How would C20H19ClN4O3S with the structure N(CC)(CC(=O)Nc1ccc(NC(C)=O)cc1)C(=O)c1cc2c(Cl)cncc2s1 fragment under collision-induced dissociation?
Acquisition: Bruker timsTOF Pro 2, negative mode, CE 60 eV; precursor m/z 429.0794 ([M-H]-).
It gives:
| m/z | rel. int. | ion |
|---|---|---|
| 104.980 | 7 |  |
| 131.991 | 6 | C7H2NS- |
| 133.041 | 6 | C7H5N2O- |
| 149.071 | 4 | C8H9N2O- |
| 167.968 | 100 | C7H3ClNS- |
| 175.051 | 5 | C9H7N2O2- |
| 179.967 | 5 | C8H3ClNS- |
| 181.983 | 3 |  |
| 189.055 | 3 |  |
| 218.093 | 5 | C11H12N3O2- |
| 231.065 | 3 |  |
Ion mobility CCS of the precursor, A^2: 205.4
